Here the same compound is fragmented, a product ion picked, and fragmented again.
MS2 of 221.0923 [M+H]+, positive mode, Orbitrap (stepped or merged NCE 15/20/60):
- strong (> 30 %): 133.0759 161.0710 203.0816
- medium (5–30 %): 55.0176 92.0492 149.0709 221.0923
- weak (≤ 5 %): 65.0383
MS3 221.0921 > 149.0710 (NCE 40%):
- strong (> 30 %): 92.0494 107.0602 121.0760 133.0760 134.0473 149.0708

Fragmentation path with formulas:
C11H13N2O3+ -(C3H4O2)-> C8H9N2O+
Formula	C11H12N2O3
Smiles	C(Cn1c(=O)n(C)c2ccccc21)C(=O)O
